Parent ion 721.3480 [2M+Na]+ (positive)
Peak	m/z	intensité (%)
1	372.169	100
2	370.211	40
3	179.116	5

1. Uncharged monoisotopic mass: 349.1790
2. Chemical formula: C21H23N3O2
3. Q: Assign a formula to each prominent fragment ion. 372.169 C21H23N3NaO2+
4. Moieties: amide; benzene ring; indole
5. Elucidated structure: Cn1cc(CCC(=O)NC(C)(C(N)=O)c2ccccc2)c2ccccc21
6. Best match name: 2-[3-(1-methyl-1H-indol-3-yl)propanamido]-2-phenylpropanamide
7. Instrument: Bruker timsTOF Pro 2
8. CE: 60 eV
9. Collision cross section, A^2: 264.1
